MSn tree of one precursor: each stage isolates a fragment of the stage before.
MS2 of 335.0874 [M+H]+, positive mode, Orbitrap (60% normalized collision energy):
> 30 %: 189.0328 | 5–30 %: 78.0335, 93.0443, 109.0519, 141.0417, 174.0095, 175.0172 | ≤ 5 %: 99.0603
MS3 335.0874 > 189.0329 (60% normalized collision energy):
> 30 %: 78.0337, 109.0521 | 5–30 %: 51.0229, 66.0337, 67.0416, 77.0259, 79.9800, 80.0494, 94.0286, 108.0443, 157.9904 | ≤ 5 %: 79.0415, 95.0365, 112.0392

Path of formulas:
C13H17F2N2O4S+ -(C7H8F2O)-> C6H9N2O3S+
From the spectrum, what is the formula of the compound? C13H16F2N2O4S. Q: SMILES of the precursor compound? S(=O)(=O)(NC(=O)C1CCC(F)(F)CC1)c1ccc(OC)nc1.
